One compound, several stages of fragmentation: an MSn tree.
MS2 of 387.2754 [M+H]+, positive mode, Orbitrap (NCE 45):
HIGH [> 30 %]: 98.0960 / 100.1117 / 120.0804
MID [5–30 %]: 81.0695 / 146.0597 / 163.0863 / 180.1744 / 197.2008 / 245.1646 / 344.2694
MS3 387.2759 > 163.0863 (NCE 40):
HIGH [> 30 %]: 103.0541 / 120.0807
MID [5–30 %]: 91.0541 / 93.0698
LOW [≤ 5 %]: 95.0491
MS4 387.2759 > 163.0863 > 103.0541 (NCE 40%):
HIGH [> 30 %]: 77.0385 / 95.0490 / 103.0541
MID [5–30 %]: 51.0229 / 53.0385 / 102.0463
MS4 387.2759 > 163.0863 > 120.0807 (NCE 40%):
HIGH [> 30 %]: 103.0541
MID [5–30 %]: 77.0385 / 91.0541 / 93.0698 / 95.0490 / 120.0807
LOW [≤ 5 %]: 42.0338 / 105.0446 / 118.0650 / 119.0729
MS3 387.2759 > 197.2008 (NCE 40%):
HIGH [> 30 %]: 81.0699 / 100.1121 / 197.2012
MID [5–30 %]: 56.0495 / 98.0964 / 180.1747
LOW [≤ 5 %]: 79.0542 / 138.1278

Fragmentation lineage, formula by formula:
C22H35N4O2+ -(C13H24N2O)-> C9H11N2O+ -(CH4N2O)-> C8H7+
C22H35N4O2+ -(C13H24N2O)-> C9H11N2O+ -(CHNO)-> C8H10N+
C22H35N4O2+ -(C10H10N2O2)-> C12H25N2+
{"formula": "C22H34N4O2", "smiles": "CC1CCN(C2CCC(NC(=O)C(Cc3ccccc3)NC(N)=O)CC2)CC1"}
